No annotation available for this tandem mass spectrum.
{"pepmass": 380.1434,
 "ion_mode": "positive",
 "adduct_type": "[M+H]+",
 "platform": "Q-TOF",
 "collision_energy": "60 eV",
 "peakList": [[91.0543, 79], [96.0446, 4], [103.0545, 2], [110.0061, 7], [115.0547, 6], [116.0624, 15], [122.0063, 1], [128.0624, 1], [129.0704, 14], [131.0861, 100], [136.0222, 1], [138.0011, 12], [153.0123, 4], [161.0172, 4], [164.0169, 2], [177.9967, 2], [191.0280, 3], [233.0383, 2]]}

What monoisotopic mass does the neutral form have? 379.1354. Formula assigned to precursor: C21H22N3O2S+. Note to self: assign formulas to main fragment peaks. 138.0011 C6H4NOS+, 131.0861 C10H11+, 129.0704 C10H9+, 116.0624 C9H8+, 91.0543 C7H7+. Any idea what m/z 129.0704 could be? C10H9+. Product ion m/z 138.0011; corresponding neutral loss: C15H18N2O. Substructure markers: 91.0543 = benzyl/tropylium. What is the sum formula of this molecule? C21H21N3O2S. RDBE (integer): 13. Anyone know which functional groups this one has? amide; thioether; benzene ring; pyridine. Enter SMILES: Cc1cc(CSc2ncccc2C(=O)NC2CCCc3ccccc32)no1.
